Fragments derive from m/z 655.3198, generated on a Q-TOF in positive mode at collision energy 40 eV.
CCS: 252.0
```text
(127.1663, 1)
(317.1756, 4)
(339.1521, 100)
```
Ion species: [2M+Na]+
Chemical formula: C15H20N6O2
Precursor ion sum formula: C30H40N12NaO4+
